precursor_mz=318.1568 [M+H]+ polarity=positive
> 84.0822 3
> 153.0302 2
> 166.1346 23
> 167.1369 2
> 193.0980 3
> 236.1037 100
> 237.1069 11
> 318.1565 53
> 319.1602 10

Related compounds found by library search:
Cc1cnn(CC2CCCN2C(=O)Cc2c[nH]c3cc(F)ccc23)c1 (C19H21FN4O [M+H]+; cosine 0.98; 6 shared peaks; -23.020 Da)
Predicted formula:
C15H19N5O3
Precursor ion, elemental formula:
C15H20N5O3+
SMILES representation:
n1(CC2CCCN2C(=O)Cn2ccc(=O)[nH]c2=O)cc(C)cn1
Name:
1-(2-{2-[(4-methyl-1H-pyrazol-1-yl)methyl]pyrrolidin-1-yl}-2-oxoethyl)-1,2,3,4-tetrahydropyrimidine-2,4-dione
Which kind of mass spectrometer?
Bruker timsTOF Pro 2
CE:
20 eV
Collision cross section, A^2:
171.0
